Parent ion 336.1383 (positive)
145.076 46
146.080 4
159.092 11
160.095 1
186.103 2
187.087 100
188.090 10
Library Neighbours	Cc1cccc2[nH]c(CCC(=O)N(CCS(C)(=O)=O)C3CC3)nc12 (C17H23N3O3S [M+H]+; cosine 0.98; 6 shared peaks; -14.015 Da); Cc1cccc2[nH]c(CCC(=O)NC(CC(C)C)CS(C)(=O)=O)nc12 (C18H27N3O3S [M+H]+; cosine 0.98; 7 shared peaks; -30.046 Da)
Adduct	[M+H]+
Candidate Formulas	C11H24F3N3OS2 (-0.8 ppm), C16H21N3O3S (+2.0 ppm), C12H20F2N5O2P (-3.7 ppm), C11H22ClN7OS (+4.5 ppm), C10H22N7O2PS (+5.1 ppm); 59 CHNOPSFCl formulas within 10 ppm
Formula	C16H21N3O3S
Fragments	187.087 C11H11N2O+, 159.092 C10H11N2+, 145.076 C9H9N2+
Smiles	Cc1cccc2[nH]c(CCC(=O)NCC3CCCS3(=O)=O)nc12
Name	N-[(1,1-dioxo-1lambda6-thiolan-2-yl)methyl]-3-(4-methyl-1H-1,3-benzodiazol-2-yl)propanamide
Instrument	Bruker timsTOF Pro 2
Collision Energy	40 eV
Ccs	176.3
